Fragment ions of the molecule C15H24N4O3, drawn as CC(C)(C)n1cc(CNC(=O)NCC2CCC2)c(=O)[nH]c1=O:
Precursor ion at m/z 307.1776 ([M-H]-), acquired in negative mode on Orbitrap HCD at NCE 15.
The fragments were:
| m/z | rel. int. |
|---|---|
| 41.998 | 21 |
| 196.109 | 18 |
| 264.172 | 100 |
| 307.177 | 15 |
